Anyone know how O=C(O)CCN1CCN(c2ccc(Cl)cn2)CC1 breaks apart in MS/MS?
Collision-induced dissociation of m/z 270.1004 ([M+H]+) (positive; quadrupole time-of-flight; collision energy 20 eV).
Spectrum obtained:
270.1010,84 (C12H17ClN3O2+) / 210.0799,35 (C10H13ClN3+) / 181.0533,8 (C9H10ClN2+) / 155.0375,100 (C7H8ClN2+) / 116.0707,10 (C5H10NO2+) / 98.0606,2 (C5H8NO+)
Collision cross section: 161.7
